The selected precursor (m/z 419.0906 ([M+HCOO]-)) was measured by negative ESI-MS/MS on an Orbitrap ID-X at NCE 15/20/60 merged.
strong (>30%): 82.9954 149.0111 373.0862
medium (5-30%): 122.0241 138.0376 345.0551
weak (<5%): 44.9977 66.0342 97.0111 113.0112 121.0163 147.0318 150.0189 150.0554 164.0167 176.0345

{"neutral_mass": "374.0936", "precursor_ion": "C19H19N2O7S-", "fragments": "373.0862 C18H17N2O5S-; 345.0551 C16H13N2O5S-; 149.0111 C7H3NO3-; 138.0376 C7H8NS-; 122.0241 C6H4NO2-; 82.9954 C4H3S-", "neutral_losses": "CH2O2 (formic acid from the adduct) to 373.0862, C3H6O2 (C3H6O2 (methyl acetate or propionic acid)) to 345.0551", "formula": "C18H18N2O5S", "rdbe": "11", "groups": "amide; lactam; benzene ring; morpholine; thiophene", "smiles": "O=C(Nc1ccc2c(c1)OCCO2)C1COCC(=O)N1Cc1cccs1"}
